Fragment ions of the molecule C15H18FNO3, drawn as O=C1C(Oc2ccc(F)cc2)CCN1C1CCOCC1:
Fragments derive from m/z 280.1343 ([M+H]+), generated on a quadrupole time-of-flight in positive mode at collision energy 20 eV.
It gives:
strong (>30%): 169.110 [C9H15NO2+] 196.077 [C10H11FNO2+] 280.135 [C15H19FNO3+]
medium (5-30%): 85.065 [C5H9O+] 114.092 [C6H12NO+]
weak (<5%): 168.102 [C9H14NO2+] 179.051 [C10H8FO2+] 180.082 [C10H11FNO+]
Collision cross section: 163.8
